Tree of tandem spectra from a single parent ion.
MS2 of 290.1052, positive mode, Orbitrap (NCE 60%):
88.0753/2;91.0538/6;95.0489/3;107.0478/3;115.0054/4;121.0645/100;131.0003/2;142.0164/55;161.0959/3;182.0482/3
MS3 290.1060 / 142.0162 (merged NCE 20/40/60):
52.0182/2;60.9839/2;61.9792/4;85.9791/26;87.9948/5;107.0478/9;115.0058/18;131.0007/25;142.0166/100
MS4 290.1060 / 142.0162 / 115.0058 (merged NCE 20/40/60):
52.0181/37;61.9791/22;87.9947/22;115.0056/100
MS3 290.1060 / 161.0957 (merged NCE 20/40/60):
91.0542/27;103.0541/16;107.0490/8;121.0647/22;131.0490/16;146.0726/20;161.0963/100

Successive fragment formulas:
C15H17ClN3O+, minus C10H12O gives C5H5ClN3+, minus CHN gives C4H4ClN2+
C15H17ClN3O+, minus C4H4ClN3 gives C11H13O+
Which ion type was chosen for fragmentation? [M+H-H2O]+
Which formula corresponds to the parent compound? C15H18ClN3O2
Structure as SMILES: C(c1ccc(OC)cc1)C(C)(O)CNc1ncc(Cl)cn1
